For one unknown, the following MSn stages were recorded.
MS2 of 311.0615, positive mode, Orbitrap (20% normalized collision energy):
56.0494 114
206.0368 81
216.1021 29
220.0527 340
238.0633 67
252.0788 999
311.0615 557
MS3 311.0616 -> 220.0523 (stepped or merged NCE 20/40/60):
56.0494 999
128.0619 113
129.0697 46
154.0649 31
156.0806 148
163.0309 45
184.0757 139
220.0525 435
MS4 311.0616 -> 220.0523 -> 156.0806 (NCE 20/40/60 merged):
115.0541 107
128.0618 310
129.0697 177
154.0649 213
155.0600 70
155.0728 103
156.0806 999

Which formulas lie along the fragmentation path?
C14H16ClN2O2S+ -(C2H5NOS)-> C12H11ClNO+ -(CHClO)-> C11H10N+
{"adduct": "[M+H]+", "formula": "C14H15ClN2O2S", "name": "methyl 4-(2-chlorophenyl)-1,6-dimethyl-2-thioxo-1,2,3,4-tetrahydro-5-pyrimidinecarboxylate", "smiles": "COC(=O)C1=C(C)N(C)C(=S)NC1c1ccccc1Cl"}
